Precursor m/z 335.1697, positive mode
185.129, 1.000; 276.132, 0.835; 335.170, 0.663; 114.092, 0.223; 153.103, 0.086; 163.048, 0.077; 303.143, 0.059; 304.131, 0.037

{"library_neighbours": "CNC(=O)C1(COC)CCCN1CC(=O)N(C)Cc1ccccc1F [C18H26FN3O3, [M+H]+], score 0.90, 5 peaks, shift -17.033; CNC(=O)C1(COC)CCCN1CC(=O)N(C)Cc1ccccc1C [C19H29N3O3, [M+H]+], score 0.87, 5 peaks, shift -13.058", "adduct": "[M+H]+", "neutral_mass": "334.1617", "formula": "C14H21F3N4O2", "precursor_ion": "C14H22F3N4O2+", "smiles": "n1(CC(F)(F)F)ccnc1CN1CCCC1(COC)C(=O)NC", "name": "2-(methoxymethyl)-N-methyl-1-{[1-(2,2,2-trifluoroethyl)-1H-imidazol-2-yl]methyl}pyrrolidine-2-carboxamide", "instrument": "Bruker timsTOF Pro 2", "collision_energy": "20 eV", "ccs": "170.6"}
